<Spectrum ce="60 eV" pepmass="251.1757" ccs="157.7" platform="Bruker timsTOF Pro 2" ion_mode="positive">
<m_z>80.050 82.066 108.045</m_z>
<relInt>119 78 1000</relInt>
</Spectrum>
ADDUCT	[M+H]+
NEUTRAL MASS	250.1681
FORMULA	C14H22N2O2
FRAGMENTS	108.045 C6H6NO+; 82.066 C5H8N+; 80.050 C5H6N+
NAME	2-methyl-N-[1-(oxan-4-yl)propyl]-1H-pyrrole-3-carboxamide
SMILES	CCC(NC(=O)c1cc[nH]c1C)C1CCOCC1
